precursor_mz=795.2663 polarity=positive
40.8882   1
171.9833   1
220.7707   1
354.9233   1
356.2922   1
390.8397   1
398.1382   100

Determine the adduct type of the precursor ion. [2M+H]+. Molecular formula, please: C20H20ClN5O2. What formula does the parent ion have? C40H41Cl2N10O4+. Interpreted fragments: 398.1382 C20H21ClN5O2+. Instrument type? Bruker timsTOF Pro 2. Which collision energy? 40 eV. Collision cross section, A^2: 275.8.
